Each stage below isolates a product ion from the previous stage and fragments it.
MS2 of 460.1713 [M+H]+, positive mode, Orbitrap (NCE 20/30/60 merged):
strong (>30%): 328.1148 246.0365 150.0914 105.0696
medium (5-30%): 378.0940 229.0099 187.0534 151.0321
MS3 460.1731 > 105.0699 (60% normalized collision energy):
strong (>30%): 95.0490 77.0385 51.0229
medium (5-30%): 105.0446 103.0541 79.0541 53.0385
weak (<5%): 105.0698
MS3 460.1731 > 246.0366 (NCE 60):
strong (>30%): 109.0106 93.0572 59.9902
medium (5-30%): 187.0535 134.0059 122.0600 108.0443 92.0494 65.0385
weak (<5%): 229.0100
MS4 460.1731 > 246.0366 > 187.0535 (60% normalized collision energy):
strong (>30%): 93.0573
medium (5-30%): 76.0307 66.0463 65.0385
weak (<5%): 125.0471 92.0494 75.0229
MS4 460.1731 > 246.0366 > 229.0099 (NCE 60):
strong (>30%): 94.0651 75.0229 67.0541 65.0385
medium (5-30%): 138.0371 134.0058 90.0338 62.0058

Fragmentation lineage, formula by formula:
C23H30N3O3S2+ -(C15H21N3O3S2)-> C8H9+
C23H30N3O3S2+ -(C15H18O)-> C8H12N3O2S2+ -(CHNS)-> C7H11N2O2S+
C23H30N3O3S2+ -(C15H18O)-> C8H12N3O2S2+ -(H3N)-> C8H9N2O2S2+
formula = C23H29N3O3S2
smiles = CN(C1CCCCC1)S(=O)(=O)c1ccc(NC(=S)NC(=O)CCc2ccccc2)cc1
name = N-({4-[cyclohexyl(methyl)sulfamoyl]phenyl}carbamothioyl)-3-phenylpropanamide
